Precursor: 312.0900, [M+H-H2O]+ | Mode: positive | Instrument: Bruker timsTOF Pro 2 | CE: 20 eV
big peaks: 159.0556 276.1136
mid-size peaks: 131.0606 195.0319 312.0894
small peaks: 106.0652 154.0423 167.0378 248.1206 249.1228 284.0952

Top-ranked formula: C17H16ClN3O2
Write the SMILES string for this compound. N(Cc1nnc(-c2ccccc2C)o1)c1cc(CO)ccc1Cl
